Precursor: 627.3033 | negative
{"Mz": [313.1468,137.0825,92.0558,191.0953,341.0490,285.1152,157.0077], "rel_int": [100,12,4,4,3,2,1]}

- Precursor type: [2M-H]-
- Theoretical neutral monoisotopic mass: 314.1543
- What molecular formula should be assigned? C17H19FN4O
- Can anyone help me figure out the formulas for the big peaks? 313.1468 C17H18FN4O-; 137.0825 C6H9N4-
- Groups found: amide, benzene ring, pyrrolidine, aryl fluoride
- Structure, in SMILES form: O=C(C1CCC1c1ccc(F)cc1)N1CCC(c2nnc[nH]2)C1
- Instrument: Bruker timsTOF Pro 2
- Energy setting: 20/40/60 eV combined
- Collision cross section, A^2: 247.8
